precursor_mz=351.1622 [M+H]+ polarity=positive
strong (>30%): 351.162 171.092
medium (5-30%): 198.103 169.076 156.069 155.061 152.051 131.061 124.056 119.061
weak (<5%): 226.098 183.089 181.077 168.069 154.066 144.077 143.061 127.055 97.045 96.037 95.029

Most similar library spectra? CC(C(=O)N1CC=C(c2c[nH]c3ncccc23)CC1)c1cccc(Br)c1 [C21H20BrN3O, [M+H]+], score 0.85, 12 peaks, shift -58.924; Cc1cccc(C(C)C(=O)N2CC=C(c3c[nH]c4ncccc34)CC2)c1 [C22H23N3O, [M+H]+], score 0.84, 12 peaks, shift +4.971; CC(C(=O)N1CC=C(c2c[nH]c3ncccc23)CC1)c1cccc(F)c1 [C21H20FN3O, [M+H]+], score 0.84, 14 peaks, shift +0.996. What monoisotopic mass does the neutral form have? 350.1543. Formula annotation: C20H19FN4O. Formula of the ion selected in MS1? C20H20FN4O+. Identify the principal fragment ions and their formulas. 169.076 C11H9N2+; 124.056 C7H7FN+; 119.061 C7H7N2+. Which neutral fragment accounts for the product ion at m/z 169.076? C9H11FN2O. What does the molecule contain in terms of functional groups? urea; benzene ring; pyridine; aryl fluoride. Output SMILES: CN(C(=O)N1CC=C(c2c[nH]c3ncccc23)CC1)c1ccc(F)cc1. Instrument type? Bruker timsTOF Pro 2. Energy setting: 20/40/60 eV combined. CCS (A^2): 192.1.
